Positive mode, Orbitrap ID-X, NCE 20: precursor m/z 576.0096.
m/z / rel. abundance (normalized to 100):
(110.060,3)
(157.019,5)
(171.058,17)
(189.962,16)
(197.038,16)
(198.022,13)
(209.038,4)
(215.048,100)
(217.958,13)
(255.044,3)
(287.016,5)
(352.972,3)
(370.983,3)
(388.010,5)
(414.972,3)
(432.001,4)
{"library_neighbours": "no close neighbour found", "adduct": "[M+H]+", "formula": "C17H17N7O8S4", "precursor_ion": "C17H18N7O8S4+", "smiles": "COC1(NC(=O)C2SC(=C(C(N)=O)C(=O)O)S2)C(=O)N2C(C(=O)O)=C(CSc3nnnn3C)CSC21", "name": "cefotetan"}
